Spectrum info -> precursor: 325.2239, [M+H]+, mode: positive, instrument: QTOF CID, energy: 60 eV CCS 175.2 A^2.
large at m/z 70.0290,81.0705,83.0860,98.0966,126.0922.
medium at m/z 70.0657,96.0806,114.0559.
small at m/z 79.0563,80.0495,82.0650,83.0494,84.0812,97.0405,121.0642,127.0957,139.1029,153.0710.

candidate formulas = C16H28N4O3 (+1.5 ppm), C11H29ClN8O (+4.1 ppm), C15H33ClN2O3 (-4.2 ppm), C15H32O7 (+5.6 ppm), C9H25FN10O2 (+6.2 ppm); 18 CHNOPSFCl formulas within 10 ppm
formula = C16H28N4O3
groups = urea; piperazine; morpholine
smiles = O=C(N1CCCCCC1)N1CCN(C(=O)N2CCOCC2)CC1
